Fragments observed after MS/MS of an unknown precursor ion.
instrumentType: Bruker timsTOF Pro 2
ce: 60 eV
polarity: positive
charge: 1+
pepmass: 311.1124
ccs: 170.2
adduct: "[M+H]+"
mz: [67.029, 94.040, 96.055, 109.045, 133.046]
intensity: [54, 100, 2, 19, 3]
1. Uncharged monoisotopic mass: 310.1041
2. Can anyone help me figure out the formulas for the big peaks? 94.040 C4H4N3+
3. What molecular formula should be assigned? C14H13F3N4O
4. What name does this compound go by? 3-amino-N-(1,1,1-trifluoro-3-phenylpropan-2-yl)pyrazine-2-carboxamide
5. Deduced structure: Nc1nccnc1C(=O)NC(Cc1ccccc1)C(F)(F)F
